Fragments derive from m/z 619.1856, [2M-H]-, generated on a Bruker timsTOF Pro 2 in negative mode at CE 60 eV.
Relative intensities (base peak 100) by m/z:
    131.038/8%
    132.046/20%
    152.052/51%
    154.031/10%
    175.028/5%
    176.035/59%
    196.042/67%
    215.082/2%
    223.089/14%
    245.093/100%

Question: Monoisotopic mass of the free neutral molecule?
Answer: 310.0965
Question: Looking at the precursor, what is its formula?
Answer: C28H29F2N4O10-
Question: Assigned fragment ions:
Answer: 245.093 C13H13N2O3-; 196.042 C9H7FNO3-; 176.035 C9H6NO3-
Question: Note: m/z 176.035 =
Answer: C9H6NO3-
Question: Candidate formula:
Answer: C14H15FN2O5
Question: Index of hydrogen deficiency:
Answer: 8
Question: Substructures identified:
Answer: carboxylic acid, amide, benzene ring, morpholine, aryl fluoride
Question: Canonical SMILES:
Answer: CC(=O)Nc1cc(C(=O)N2CCOCC2C(=O)O)ccc1F
